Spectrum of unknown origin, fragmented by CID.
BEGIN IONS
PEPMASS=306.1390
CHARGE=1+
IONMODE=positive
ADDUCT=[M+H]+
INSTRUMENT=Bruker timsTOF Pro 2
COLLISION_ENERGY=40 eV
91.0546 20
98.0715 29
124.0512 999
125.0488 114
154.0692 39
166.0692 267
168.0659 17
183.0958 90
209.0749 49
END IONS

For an [M+H]+ ion, the uncharged species has mass 306.1390 - 1.0073 = 305.1317 Da.
Formula: C14H19N5OS, +2.3 ppm, RDBE 8 (one of 27 candidates at 10 ppm).
Major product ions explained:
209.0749 C10H13N2OS+, loss of C4H7N3
183.0958 C9H15N2S+, loss of C5H5N3O
166.0692 C9H12NS+, loss of C5H8N4O
154.0692 C8H12NS+, loss of C6H8N4O
124.0512 C5H6N3O+, loss of C9H14N2S
Substructure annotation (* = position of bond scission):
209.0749 *C(=O)NCC1CCCc2sc(C)nc21
183.0958 *NCC1CCCc2sc(C)nc21
166.0692 *CC1CCCc2sc(C)nc21
154.0692 *C1CCCc2sc(C)nc21
Our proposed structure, Cc1nc2c(s1)CCCC2CNC(=O)c1cnn(C)c1N, matches the formula C14H19N5OS.
